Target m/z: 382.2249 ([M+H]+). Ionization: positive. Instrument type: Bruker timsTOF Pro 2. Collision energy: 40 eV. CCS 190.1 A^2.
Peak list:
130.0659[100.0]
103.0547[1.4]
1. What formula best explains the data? C21H27N5O2
2. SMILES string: COCCN1C(=O)CC(CNCc2cccc3cc[nH]c23)C1c1cnn(C)c1
